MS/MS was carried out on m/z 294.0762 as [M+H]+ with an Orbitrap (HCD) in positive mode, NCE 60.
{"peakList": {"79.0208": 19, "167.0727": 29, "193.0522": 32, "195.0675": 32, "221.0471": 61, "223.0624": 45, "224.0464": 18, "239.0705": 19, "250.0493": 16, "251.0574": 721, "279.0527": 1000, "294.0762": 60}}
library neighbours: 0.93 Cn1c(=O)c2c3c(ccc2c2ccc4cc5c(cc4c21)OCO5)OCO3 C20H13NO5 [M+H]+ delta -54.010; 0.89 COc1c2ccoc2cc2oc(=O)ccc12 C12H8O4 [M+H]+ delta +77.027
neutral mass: 293.0688
formula: C17H11NO4
fragments: 279.0527 C16H9NO4+, 251.0574 C15H9NO3+, 221.0471 C14H7NO2+
neutral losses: CH3 (a methyl radical) to 279.0527
class: Aristolactams
np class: Alkaloids; Tyrosine alkaloids; Aporphine alkaloids
name: Aristololactam
smiles: c1(OC)cccc2c1cc1c3c(cc4c(c32)OCO4)C(=O)N1
main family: Aristolochiaceae
